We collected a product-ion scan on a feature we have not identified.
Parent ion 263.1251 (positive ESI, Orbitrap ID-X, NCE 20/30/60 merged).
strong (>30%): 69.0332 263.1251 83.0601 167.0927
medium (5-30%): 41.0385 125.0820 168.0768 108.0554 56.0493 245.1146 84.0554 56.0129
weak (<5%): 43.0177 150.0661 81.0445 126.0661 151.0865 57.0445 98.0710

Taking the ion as [M+H]+, the neutral mass is 263.1251 - 1.0073 = 262.1178 Da.
With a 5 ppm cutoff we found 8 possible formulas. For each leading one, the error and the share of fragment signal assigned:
C11H14N6O2 0.0 ppm, 100%
C13H17F3O2 -0.9 ppm, 40%
C11H22N2OS2 +1.8 ppm, 80%
C16H16F2O +3.4 ppm, 40%
C8H15FN6O3 -4.4 ppm, 99%
Rather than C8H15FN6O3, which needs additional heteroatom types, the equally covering C11H14N6O2 is selected (0.0 ppm, RDBE 8).
Given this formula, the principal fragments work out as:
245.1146 C11H13N6O+, loss of water (H2O)
167.0927 C7H11N4O+, loss of C4H4N2O
125.0820 C5H9N4+, loss of C6H6N2O2
84.0554 C3H6N3+, loss of C8H9N3O2
69.0332 C4H5O+, loss of C7H10N6O
56.0493 C3H6N+, loss of C8H9N5O2
41.0385 C3H5+, loss of C8H10N6O2
Spectrum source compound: Cc1nc(Cn2nnc(NC(=O)C3CC3)c2C)no1, C11H14N6O2.
